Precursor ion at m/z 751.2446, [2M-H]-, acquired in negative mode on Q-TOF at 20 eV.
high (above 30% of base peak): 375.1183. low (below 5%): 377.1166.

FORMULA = C19H21FN2O3S
PRECURSOR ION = C38H41F2N4O6S2-
